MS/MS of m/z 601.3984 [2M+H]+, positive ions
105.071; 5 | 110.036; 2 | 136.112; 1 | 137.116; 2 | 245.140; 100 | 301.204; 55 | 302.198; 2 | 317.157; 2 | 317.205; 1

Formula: C17H24N4O
Fragments: 301.204 C17H25N4O+; 245.140 C13H17N4O+; 105.071 C8H9+
Smiles: Cc1ccccc1CN(C)C(=O)Nc1cnn(C(C)(C)C)c1
Instrument: Bruker timsTOF Pro 2
Collision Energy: 40 eV
Ccs: 250.1
